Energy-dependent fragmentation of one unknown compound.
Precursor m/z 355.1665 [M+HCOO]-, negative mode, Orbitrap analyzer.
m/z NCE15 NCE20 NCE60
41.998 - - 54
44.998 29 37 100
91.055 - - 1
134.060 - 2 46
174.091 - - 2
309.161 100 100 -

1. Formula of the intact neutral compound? C19H22N2O2
2. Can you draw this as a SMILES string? Cc1ccccc1C(=O)NCC(C)NC(=O)c1ccccc1C
